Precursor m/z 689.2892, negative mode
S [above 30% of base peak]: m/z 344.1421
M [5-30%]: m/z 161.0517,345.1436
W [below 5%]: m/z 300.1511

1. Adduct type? [2M-H]-
2. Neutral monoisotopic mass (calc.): 345.1489
3. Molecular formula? C18H20FN3O3
4. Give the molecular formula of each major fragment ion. 344.1421 C18H19FN3O3-, 161.0517 C9H6FN2-
5. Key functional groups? carboxylic acid; amide; benzene ring; piperidine; pyrazole; aryl fluoride
6. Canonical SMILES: O=C(O)CCC1CCCCN1C(=O)c1ccn(-c2cccc(F)c2)n1
7. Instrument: Bruker timsTOF Pro 2
8. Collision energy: 20/40/60 eV combined
9. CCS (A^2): 248.5
